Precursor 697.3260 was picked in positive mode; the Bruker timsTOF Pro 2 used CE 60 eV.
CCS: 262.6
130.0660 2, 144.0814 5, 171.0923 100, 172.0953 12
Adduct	[2M+H]+
Neutral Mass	348.1586
Formula	C20H20N4O2
Smiles	Cc1cccc(-c2[nH]ncc2CNc2ccc(N3CCOC3=O)cc2)c1
